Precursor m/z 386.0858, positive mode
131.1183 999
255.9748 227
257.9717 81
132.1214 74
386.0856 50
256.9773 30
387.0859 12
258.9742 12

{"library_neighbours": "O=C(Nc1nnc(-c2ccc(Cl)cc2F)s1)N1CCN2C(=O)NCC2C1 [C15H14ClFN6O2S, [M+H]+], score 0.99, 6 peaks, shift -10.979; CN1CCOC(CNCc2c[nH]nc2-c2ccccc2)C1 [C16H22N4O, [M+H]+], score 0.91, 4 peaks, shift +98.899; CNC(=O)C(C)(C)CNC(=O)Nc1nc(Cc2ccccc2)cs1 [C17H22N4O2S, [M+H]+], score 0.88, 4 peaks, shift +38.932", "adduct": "[M+H]+", "candidate_formulas": "C15H17ClFN5O2S (+2.5 ppm), C12H20NO11P (+2.9 ppm), C12H23ClF3NO3S2 (+6.6 ppm); 162 CHNOPSFCl formulas within 10 ppm", "formula": "C15H17ClFN5O2S", "fragments": "255.9748 C9H4ClFN3OS+; 131.1183 C6H15N2O+", "groups": "alcohol, tertiary amine, urea, benzene ring, piperazine, aryl fluoride, aryl chloride", "smiles": "c1ccc(F)c(-c2nnc(NC(=O)N3CCN(CCO)CC3)s2)c1Cl", "instrument": "Bruker timsTOF Pro 2", "collision_energy": "20 eV", "ccs": "195.7"}
